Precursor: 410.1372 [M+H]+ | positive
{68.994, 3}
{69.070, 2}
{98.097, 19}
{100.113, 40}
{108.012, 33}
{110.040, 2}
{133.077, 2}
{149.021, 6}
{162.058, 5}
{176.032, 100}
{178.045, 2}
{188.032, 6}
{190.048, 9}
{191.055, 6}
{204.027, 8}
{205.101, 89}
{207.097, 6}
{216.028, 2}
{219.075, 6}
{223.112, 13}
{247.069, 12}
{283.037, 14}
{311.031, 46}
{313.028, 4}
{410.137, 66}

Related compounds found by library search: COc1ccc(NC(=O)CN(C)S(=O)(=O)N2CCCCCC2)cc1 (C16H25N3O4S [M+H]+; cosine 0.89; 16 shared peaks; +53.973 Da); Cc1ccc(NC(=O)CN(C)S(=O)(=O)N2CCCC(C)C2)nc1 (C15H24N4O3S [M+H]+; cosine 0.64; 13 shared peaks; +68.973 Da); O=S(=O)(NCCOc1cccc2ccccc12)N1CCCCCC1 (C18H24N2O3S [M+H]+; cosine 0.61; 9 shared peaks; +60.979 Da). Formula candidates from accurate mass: C16H17F2N7O4 (-2.7 ppm), C16H22F3N3O4S (+3.9 ppm), C20H21F2NO6 (-9.2 ppm); 168 CHNOPSFCl formulas within 10 ppm. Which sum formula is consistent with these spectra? C16H22F3N3O4S. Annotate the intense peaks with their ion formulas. 311.031 C10H10F3N2O4S+; 283.037 C9H10F3N2O3S+; 247.069 C10H10F3N2O2+; 190.048 C8H7F3NO+; 176.032 C7H5F3NO+; 108.012 C2H6NO2S+; 100.113 C6H14N+; 98.097 C6H12N+. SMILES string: CC1CCN(S(=O)(=O)N(C)CC(=O)Nc2ccc(OC(F)(F)F)cc2)CC1. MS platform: Bruker timsTOF Pro 2. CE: stepped 20/40/60 eV. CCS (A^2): 191.6.
